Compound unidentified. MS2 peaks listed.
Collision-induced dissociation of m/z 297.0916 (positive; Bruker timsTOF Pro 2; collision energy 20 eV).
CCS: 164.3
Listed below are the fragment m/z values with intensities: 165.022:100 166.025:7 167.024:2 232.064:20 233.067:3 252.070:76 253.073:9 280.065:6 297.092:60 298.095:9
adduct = [M+H]+
formula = C13H14ClFN4O
smiles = NC(=O)C1CC(F)CN1Cc1cn2cc(Cl)ccc2n1
